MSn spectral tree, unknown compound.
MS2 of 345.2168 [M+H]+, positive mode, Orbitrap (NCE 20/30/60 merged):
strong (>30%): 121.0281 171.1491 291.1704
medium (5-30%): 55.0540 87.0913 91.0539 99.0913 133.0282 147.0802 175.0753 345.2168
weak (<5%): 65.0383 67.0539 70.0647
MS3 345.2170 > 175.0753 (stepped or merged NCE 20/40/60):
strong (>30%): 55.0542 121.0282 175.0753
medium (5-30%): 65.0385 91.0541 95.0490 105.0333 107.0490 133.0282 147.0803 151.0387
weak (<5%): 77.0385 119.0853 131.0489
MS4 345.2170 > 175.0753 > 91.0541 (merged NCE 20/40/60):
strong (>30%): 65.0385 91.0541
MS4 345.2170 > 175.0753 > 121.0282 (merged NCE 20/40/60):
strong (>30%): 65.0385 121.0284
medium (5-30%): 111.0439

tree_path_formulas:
C20H29N2O3+ -(C9H18N2O)-> C11H11O2+ -(C4H4O2)-> C7H7+
C20H29N2O3+ -(C9H18N2O)-> C11H11O2+ -(C4H6)-> C7H5O2+
FORMULA: C20H28N2O3
SMILES: O=C(c1ccccc1OCC1CC1)N1CCN(C2CCOCC2)CC1
